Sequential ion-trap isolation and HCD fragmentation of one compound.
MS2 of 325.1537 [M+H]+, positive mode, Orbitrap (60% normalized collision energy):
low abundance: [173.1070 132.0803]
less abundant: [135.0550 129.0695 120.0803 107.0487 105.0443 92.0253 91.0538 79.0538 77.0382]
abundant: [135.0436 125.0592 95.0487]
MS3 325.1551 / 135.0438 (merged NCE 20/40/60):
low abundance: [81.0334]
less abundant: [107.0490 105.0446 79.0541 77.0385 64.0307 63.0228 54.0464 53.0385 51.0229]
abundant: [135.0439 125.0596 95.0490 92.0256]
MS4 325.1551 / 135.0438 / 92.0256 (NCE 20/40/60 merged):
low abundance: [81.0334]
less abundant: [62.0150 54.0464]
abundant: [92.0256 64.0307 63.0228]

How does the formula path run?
C19H21N2O3+, minus C11H14N2O gives C8H7O2+, minus C2H3O gives C6H4O+
- Molecular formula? C19H20N2O3
- What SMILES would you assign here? COc1cccc(C(=O)NC2CCC(=O)NC2c2ccccc2)c1
